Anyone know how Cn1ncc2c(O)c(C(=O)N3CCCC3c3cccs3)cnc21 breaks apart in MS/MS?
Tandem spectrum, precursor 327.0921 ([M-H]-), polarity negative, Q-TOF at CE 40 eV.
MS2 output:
            mz  Abundance (%)          label
--------------------------------------------
      147.0446            100
      152.0547             97       C8H10NS-
      327.0913             64   C16H15N4O2S-
      281.0483             30     C14H9N4OS-
      243.0889             23    C12H11N4O2-
      217.0686             13
      146.0354             10       C7H4N3O-
      191.0550             10
CCS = 177.6
